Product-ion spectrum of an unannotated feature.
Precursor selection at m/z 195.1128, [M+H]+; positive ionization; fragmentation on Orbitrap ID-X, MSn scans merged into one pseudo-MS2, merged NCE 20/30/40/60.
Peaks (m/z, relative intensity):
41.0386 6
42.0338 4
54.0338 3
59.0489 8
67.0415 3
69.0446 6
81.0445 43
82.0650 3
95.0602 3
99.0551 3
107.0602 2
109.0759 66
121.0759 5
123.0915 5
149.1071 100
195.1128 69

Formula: C10H14N2O2
Groups: carboxylic acid; pyrazole
Smiles: CC(C)(C(=O)O)n1ccc(C2CC2)n1
